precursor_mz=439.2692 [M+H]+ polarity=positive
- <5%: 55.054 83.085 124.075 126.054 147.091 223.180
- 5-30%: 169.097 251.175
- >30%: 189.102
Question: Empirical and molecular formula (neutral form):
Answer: C25H34N4O3
Question: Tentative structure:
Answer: N1(C2CCCCC2)CCN(C(=O)C2CC(=O)N(c3ccc4c(c3)CCN4C(C)=O)C2)CC1
Question: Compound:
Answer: 1-(1-ACETYL-2,3-DIHYDRO-1H-INDOL-5-YL)-4-(4-CYCLOHEXYLPIPERAZINE-1-CARBONYL)PYRROLIDIN-2-ONE
Question: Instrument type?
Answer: Orbitrap ID-X
Question: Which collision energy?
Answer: 45% (normalized)
